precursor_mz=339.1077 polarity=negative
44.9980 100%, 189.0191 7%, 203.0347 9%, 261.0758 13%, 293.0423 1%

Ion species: [M+HCOO]-. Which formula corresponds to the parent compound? C15H18O6. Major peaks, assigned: 261.0758 C14H13O5-, 203.0347 C11H7O4-, 189.0191 C10H5O4-. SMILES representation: COc1cc2oc(=O)ccc2cc1C(O)C(O)C(C)(C)O. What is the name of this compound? Angelitriol. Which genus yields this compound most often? Angelica. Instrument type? Orbitrap ID-X. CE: NCE 20%.
